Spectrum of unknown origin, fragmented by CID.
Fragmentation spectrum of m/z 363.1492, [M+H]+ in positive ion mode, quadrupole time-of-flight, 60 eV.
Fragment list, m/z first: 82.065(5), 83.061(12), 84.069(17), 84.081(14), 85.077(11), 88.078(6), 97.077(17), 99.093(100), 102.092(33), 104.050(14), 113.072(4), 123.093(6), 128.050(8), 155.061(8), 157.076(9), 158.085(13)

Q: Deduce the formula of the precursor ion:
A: C17H23N4O3S+
Q: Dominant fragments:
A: 157.076 C10H9N2+; 102.092 C5H12NO+; 99.093 C5H11N2+; 97.077 C5H9N2+; 85.077 C4H9N2+; 84.081 C5H10N+; 84.069 C4H8N2+; 83.061 C4H7N2+
Q: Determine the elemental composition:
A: C17H22N4O3S
Q: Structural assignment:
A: O=S(=O)(c1cnc(-c2ccccc2)nc1)N1CCN(CCCO)CC1
Q: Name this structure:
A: 3-{4-[(2-phenylpyrimidin-5-yl)sulfonyl]piperazin-1-yl}propan-1-ol
